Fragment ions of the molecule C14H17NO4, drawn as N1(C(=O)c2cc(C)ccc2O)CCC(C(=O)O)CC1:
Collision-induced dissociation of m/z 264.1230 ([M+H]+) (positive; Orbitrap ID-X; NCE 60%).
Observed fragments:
strong (>30%): 107.0488 [C7H7O+] 135.0437 [C8H7O2+]
medium (5-30%): 77.0382 [C6H5+] 79.0539 [C6H7+] 84.0804 [C5H10N+] 95.0488 [C6H7O+] 112.0753 [C6H10NO+] 130.0859 [C6H12NO2+]
